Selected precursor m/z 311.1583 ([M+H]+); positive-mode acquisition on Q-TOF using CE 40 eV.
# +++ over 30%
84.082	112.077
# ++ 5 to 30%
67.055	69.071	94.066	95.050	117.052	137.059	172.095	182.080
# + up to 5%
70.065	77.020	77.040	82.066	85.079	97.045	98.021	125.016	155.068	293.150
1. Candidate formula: C13H21F3N2O3
2. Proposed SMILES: CC(C)C(NC(=O)C1CCCCC(=O)N1)C(O)C(F)(F)F
